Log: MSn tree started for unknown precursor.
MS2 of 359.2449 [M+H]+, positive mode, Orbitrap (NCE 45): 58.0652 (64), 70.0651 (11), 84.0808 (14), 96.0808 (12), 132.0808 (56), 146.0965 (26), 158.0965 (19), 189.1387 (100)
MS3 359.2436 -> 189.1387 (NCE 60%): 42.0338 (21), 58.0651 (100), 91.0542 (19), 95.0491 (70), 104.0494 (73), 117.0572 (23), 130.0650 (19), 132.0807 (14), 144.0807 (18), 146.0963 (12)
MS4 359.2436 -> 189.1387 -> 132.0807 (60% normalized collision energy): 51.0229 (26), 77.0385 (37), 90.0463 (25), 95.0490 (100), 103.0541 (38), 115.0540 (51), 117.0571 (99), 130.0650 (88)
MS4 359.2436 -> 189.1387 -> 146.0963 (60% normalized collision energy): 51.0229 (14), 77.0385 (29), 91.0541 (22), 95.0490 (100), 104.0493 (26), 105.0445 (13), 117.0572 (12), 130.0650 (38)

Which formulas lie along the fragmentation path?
C20H31N4O2+ -(C8H14N2O2)-> C12H17N2+ -(C3H7N)-> C9H10N+
C20H31N4O2+ -(C8H14N2O2)-> C12H17N2+ -(C2H5N)-> C10H12N+
FORMULA	C20H30N4O2
SMILES	CC(=O)NC1CCCN(C(=O)CN2CCCN(c3ccccc3)CC2)C1
